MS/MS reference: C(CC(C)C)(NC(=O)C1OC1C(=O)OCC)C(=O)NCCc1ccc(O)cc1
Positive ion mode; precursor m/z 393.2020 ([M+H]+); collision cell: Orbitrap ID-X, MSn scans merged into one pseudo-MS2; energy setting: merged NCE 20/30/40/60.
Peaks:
51.023 212 C4H3+
53.039 33 C4H5+
65.039 90 C5H5+
69.070 49 C5H9+
71.013 113 C3H3O2+
77.039 353 C6H5+
86.096 144 C5H12N+
89.023 98 C3H5O3+
91.054 249 C7H7+
93.070 261 C7H9+
95.049 365 C6H7O+
103.054 283 C8H7+
105.045 60
117.054 78 C5H9O3+
121.065 999 C8H9O+
138.091 419 C8H12NO+
211.004 31
228.123 196 C11H18NO4+
246.134 30
393.203 47 C20H29N2O6+
